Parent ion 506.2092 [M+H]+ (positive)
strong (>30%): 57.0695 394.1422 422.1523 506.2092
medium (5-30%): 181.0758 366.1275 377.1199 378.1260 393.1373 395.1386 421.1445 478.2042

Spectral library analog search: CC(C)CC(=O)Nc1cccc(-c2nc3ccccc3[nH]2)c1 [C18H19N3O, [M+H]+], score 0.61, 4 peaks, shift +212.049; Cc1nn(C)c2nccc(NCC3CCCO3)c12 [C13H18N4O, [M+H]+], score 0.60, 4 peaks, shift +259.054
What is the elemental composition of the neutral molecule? C29H24FN7O
Based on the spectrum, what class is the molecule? Phenylpyridines
What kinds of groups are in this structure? amide; benzene ring; pyridine; imidazole; pyrazole; aryl fluoride
Output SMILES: CC(C)CC(=O)Nc1cncc(-c2ccc3[nH]nc(-c4nc5c(-c6cccc(F)c6)cncc5[nH]4)c3c2)c1
Compound: Adavivint
Which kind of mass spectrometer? Orbitrap ID-X
CE: NCE 60%
